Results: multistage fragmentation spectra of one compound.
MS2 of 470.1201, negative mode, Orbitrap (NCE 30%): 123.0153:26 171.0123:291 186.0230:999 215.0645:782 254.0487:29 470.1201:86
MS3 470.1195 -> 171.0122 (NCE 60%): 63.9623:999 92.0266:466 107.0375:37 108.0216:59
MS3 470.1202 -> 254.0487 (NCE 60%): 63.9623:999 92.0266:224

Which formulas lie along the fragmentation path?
C23H24N3O4S2- -(C16H17N3OS)-> C7H7O3S-
C23H24N3O4S2- -(C12H12N2S)-> C11H12NO4S-
So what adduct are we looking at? [M-H]-. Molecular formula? C23H25N3O4S2. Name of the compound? BI-6C9. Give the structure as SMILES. COc1ccc(S(=O)(=O)NCCCC(=O)Nc2ccc(Sc3ccc(N)cc3)cc2)cc1.
